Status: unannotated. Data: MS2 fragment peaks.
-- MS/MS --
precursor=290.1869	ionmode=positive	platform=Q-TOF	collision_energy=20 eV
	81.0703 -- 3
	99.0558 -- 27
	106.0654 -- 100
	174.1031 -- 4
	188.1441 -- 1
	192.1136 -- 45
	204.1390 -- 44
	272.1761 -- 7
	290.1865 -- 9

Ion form [M+H]+; neutral M computed as 290.1869 - 1.0073 = 289.1796.
Searched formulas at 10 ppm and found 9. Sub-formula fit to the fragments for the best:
C9H23N9S -0.3 ppm, 45%
C16H23N3O2 +2.1 ppm, 100%
C11H24ClN7 +5.0 ppm, 40%
C9H20FN9O +7.4 ppm, 100%
Result: C16H23N3O2 (+2.1 ppm, RDBE 7). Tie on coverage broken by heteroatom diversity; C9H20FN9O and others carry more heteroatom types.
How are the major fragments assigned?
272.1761 C16H22N3O+, loss of water (H2O)
204.1390 C13H18NO+, loss of C3H6N2O
192.1136 C10H14N3O+, loss of C6H10O
106.0654 C7H8N+, loss of C9H16N2O2
99.0558 C4H7N2O+, loss of C12H17NO
Fragmentation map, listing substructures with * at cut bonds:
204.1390 *Cc1ccccc1NC(=O)CCC(C)C
192.1136 *Nc1ccccc1CN1CCNC1=O
106.0654 *Cc1ccccc1N*
99.0558 *CN1CCNC1=O
Result: 4-methyl-N-{2-[(2-oxoimidazolidin-1-yl)methyl]phenyl}pentanamide | C16H23N3O2 | CC(C)CCC(=O)Nc1ccccc1CN1CCNC1=O
